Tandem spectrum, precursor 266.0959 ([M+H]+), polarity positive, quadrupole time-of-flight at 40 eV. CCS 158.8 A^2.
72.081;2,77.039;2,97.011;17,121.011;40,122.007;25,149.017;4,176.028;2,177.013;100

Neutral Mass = 265.0885
Formula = C12H15N3O2S
Fragments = 177.013 C8H5N2OS+; 149.017 C7H5N2S+
Smiles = CCN(CCO)C(=O)c1cc(-c2cccs2)n[nH]1
